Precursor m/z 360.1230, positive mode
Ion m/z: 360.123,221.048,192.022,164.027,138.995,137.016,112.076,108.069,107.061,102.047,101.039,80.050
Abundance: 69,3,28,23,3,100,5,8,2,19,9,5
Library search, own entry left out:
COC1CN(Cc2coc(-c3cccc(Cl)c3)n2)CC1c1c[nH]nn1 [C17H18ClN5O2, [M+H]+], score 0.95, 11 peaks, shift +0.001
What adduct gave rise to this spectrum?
[M+H]+
Formula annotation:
C17H18ClN5O2
What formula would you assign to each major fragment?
192.022 C10H7ClNO+; 164.027 C9H7ClN+; 112.076 C6H10NO+; 108.069 C6H8N2+; 80.050 C5H6N+
Predicted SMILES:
COC1CN(Cc2coc(-c3ccc(Cl)cc3)n2)CC1c1c[nH]nn1
Instrument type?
Bruker timsTOF Pro 2
Which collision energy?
20/40/60 eV combined
CCS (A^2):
187.1
